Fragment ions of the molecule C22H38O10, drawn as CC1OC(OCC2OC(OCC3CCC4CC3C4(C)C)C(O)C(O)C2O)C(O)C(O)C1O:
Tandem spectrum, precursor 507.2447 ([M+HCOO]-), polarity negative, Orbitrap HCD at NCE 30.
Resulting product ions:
m/z (Th)	315.1793	461.2375	44.9978	101.0240	161.0451
Int.	100	56	14	13	10
ann	C16H27O6-	C22H37O10-	CHO2-	C4H5O3-	C6H9O5-
